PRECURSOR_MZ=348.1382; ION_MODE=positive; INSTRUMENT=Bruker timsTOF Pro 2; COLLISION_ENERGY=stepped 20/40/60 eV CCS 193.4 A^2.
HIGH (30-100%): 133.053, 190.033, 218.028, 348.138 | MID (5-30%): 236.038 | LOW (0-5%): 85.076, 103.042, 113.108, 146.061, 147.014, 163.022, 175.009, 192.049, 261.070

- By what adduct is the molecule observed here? [M+H]+
- Which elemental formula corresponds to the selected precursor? C17H22N3O3S+
- What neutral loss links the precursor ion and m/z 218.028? C6H14N2O
- Proposed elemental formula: C17H21N3O3S
- What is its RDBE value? 9
- What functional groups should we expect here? amide, alcohol, methoxy, secondary amine, benzene ring, piperazine, thiazole
- Annotation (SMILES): COc1ccc(-c2ncc(C(=O)N3CCNC(CCO)C3)s2)cc1
